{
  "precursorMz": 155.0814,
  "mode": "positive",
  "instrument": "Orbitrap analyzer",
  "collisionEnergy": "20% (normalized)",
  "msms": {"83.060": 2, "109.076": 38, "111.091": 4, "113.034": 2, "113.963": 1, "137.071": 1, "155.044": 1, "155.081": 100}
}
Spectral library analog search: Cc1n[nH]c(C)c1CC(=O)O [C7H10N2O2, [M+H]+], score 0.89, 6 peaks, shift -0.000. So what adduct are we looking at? [M+H]+. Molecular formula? C7H10N2O2. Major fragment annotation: 111.091 C6H11N2+, 109.076 C6H9N2+. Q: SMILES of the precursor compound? Cc1cc(CC(=O)O)n(C)n1.
